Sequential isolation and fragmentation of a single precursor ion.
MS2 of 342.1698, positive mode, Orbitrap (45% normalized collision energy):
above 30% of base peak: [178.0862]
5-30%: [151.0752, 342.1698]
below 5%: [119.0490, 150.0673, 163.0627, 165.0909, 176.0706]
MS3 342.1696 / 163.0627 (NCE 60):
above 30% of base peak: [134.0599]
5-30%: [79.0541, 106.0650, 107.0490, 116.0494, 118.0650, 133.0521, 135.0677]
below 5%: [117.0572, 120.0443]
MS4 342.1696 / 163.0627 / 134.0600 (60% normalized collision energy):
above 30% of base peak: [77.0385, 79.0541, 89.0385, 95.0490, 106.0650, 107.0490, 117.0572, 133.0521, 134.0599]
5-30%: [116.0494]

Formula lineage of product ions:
C20H24NO4+, minus C11H15O2 gives C9H9NO2+, minus CHO gives C8H8NO+
{"adduct": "[M+H]+", "formula": "C20H23NO4", "class": "Alkaloids and derivatives > Protoberberine alkaloids and derivatives", "smiles": "COc1cc2c(cc1O)CCN1Cc3c(ccc(OC)c3OC)CC21", "name": "(+)-Corypalmine"}
